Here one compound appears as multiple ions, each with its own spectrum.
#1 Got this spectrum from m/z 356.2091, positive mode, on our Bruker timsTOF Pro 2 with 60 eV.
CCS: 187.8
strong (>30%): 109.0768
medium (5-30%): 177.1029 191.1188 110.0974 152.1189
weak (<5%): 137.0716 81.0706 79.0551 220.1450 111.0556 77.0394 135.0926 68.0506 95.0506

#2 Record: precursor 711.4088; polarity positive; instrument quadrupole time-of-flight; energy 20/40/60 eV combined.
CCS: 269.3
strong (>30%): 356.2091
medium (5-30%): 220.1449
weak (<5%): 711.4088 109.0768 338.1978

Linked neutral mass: 355.2018 from 356.2091 as [M+H]+, 355.2008 from 711.4088 as [2M+H]+
- Determine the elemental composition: C19H25N5O2
- Give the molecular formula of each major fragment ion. from the [2M+H]+ precursor, 356.2091 C19H26N5O2+, 220.1449 C12H18N3O+
- Predicted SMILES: Cc1n[nH]c(C)c1CC(=O)N1CC2CCCC2(c2nnc(C3CC3)o2)C1
